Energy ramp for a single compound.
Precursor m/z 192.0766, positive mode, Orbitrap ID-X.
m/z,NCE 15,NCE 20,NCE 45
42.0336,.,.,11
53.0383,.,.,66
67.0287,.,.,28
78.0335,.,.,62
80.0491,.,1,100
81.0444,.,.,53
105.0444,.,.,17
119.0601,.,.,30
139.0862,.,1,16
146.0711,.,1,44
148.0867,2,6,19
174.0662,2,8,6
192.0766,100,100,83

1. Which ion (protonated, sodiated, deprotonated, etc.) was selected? [M+H]+
2. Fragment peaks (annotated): 148.0867 C8H10N3+, 146.0711 C8H8N3+
3. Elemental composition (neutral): C9H9N3O2
4. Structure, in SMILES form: Cc1cc(C)n2nc(C(=O)O)cc2n1
5. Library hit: 5,7-dimethylpyrazolo[1,5-a]pyrimidine-2-carboxylic acid
